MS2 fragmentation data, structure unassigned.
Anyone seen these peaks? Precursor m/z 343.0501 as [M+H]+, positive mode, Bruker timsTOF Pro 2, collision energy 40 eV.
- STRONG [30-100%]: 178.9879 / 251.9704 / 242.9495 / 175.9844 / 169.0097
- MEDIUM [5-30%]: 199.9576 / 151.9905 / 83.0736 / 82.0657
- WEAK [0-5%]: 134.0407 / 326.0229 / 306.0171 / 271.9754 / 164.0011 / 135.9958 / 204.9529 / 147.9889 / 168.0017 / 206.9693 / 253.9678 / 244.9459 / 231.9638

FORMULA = C12H14ClF3N2O2S
SMILES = NC1CCN(S(=O)(=O)c2c(Cl)cccc2C(F)(F)F)CC1
